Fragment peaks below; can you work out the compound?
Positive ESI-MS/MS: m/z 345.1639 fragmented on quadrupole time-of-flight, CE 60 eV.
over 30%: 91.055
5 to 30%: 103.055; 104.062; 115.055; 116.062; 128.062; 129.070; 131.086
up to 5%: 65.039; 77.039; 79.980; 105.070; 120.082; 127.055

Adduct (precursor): [M+H]+. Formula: C19H24N2O2S. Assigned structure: CC(c1cccc(S(N)(=O)=O)c1)N(C)Cc1ccccc1C1CC1.
